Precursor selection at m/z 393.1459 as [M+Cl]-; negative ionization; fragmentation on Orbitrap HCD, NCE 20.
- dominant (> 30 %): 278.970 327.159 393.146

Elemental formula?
C21H26O5
MS2 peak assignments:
327.159 C20H23O4-
Unsaturation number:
9
Annotated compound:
prednisone
Can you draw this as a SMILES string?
CC12C=CC(=O)C=C1CCC1C2C(=O)CC2(C)C1CCC2(O)C(=O)CO
